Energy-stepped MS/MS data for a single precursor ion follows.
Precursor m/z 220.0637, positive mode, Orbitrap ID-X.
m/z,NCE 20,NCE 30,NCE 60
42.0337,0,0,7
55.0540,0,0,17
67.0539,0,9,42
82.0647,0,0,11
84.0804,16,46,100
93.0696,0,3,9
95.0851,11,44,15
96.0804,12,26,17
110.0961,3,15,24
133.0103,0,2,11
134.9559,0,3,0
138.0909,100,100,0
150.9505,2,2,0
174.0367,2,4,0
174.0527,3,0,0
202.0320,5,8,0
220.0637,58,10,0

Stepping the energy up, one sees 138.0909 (C8H12NO+) lose its lead to 84.0804 (C5H10N+).
Adduct	[M+H]+
Fragments	138.0909 C8H12NO+, 110.0961 C7H12N+, 96.0804 C6H10N+, 95.0851 C7H11+, 84.0804 C5H10N+, 82.0647 C5H8N+, 67.0539 C5H7+, 55.0540 C4H7+
Formula	C8H13NO4S
Smiles	C1CN2C(C)(C1)CC(C(=O)O)S2(=O)=O
